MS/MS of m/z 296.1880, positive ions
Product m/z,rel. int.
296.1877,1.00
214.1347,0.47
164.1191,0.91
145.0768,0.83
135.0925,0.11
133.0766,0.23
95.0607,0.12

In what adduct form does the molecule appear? [M+H]+
Exact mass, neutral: 295.1797
Candidate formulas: C14H22FN5O (-0.4 ppm), C14H30FNS2 (+1.2 ppm), C17H21N5 (+3.5 ppm), C9H25N7O2S (+5.7 ppm), C14H27F2NOS (+8.7 ppm); 14 CHNOPSFCl formulas within 10 ppm
Assigned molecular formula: C17H21N5
Any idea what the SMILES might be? Cn1cc(C2CCCN2Cc2nc3ccccc3n2C)cn1
Which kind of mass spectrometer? Bruker timsTOF Pro 2
CE: 20 eV
CCS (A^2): 166.5
